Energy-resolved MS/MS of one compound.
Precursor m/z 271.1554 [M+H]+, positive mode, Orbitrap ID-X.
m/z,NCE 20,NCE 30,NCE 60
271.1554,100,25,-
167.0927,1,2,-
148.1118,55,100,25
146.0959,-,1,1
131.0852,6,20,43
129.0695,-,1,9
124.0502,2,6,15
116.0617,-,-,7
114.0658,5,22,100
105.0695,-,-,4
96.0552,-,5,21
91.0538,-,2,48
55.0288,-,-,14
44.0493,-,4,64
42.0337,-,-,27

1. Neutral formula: C15H18N4O
2. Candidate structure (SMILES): c1(CC(=O)N2Cc3ccccc3CC2C)n[nH]c(C)n1
